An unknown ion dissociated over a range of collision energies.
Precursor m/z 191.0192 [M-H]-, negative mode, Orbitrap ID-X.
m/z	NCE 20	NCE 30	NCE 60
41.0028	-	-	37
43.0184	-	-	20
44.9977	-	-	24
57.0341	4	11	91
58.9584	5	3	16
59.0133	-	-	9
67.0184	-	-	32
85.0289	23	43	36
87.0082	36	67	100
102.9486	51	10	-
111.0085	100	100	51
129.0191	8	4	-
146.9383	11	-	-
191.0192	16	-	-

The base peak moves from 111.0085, C5H3O3-, at the lowest energy to 87.0082, C3H3O3-, at the highest.
Peak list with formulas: 111.0085 C5H3O3-; 87.0082 C3H3O3-; 85.0289 C4H5O2-; 67.0184 C4H3O-; 57.0341 C3H5O-; 44.9977 CHO2-; 43.0184 C2H3O-; 41.0028 C2HO-
Neutral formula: C6H8O7
Report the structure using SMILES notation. O=C(O)CC(O)(CC(=O)O)C(=O)O
Assigned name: citric acid
Known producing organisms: Caenorhabditis elegans, Aronia melanocarpa, Vaccinium macrocarpon, Punica granatum and 16 more
